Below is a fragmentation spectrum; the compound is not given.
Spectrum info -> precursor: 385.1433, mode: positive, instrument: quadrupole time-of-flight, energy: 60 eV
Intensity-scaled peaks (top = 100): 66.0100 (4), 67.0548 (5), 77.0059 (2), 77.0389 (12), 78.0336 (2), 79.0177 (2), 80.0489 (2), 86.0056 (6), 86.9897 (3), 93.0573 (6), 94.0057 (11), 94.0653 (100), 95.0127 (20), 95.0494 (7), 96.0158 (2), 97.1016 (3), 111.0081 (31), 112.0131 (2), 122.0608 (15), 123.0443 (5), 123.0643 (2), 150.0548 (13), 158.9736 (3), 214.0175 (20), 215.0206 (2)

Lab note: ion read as [M+H]+, so M = 385.1433 - 1.0073 = 384.1360 Da.
Taking C17H24N2O6S from the 128 candidates at 10 ppm (+1.3 ppm error, RDBE 7).
Working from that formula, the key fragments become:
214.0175 C8H8NO4S+, loss of C9H17NO2
150.0548 C8H8NO2+, loss of C9H17NO4S
122.0608 C7H8NO+, loss of C10H17NO5S
111.0081 C5H3O3+, loss of C12H22N2O3S
95.0494 C6H7O+, loss of C11H18N2O5S
95.0127 C5H3O2+, loss of C12H22N2O4S
94.0653 C6H8N+, loss of C11H17NO6S
94.0057 C5H2O2+, loss of C12H23N2O4S
93.0573 C6H7N+, loss of C11H18NO6S
Structural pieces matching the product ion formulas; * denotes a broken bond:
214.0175 *C(=O)c1ccc(S(=O)(=O)NC2CC2)o1
111.0081 *OC(=O)c1ccc(*)o1
95.0127 *C(=O)c1ccc(*)o1
94.0057 *C(=O)c1ccc(*)o1
Structure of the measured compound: (cycloheptylcarbamoyl)methyl 5-(cyclopropylsulfamoyl)furan-2-carboxylate, C17H24N2O6S, O=C(COC(=O)c1ccc(S(=O)(=O)NC2CC2)o1)NC1CCCCCC1.
